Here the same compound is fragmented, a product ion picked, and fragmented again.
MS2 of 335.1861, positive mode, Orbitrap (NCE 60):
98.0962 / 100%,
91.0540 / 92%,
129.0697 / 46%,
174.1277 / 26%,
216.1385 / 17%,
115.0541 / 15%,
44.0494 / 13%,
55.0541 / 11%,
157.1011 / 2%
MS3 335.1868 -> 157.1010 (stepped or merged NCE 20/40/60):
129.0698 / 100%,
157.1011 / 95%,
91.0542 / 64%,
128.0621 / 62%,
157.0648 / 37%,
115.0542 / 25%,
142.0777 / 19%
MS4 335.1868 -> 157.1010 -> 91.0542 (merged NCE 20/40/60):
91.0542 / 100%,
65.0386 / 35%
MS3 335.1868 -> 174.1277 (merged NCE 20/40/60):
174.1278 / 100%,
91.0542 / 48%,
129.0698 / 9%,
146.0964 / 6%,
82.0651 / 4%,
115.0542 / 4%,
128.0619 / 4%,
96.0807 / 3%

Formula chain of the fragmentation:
C20H23N4O+ -(C8H10N4O)-> C12H13+ -(C5H6)-> C7H7+
C20H23N4O+ -(C8H7N3O)-> C12H16N+
- Adduct: [M+H]+
- Molecular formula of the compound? C20H22N4O
- Structure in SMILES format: O=C(Cn1nnc2ccccc21)N1CCCCCC1c1ccccc1
